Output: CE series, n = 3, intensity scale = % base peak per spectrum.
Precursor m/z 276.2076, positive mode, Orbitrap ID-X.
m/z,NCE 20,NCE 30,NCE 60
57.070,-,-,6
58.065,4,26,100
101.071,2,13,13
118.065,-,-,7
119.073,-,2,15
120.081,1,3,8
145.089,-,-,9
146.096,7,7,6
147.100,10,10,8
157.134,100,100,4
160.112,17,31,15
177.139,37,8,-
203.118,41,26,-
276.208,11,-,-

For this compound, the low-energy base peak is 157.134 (C8H17N2O+) and the high-energy base peak is 58.065 (C3H8N+).
Which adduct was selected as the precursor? [M+H]+. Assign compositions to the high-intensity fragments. 203.118 C12H15N2O+, 177.139 C11H17N2+, 160.112 C11H14N+, 157.134 C8H17N2O+, 119.073 C8H9N+, 101.071 C4H9N2O+, 58.065 C3H8N+. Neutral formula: C16H25N3O. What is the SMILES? CCC(C)NC(=O)NCC(C)N1CCc2ccccc21.
